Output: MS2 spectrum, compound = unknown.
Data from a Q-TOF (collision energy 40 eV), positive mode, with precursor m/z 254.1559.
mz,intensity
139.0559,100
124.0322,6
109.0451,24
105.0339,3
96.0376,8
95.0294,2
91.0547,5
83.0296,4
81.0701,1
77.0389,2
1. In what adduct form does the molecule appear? [M+H]+
2. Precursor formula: C14H21FNO2+
3. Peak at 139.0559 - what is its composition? C8H8FO+
4. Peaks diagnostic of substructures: 109.0451 = fluorobenzyl, 91.0547 = benzyl/tropylium, 77.0389 = phenyl
5. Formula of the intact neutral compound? C14H20FNO2
6. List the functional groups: alcohol; methoxy; secondary amine; benzene ring; aryl fluoride
7. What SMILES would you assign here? COc1cccc(CNC2CCCCC2O)c1F
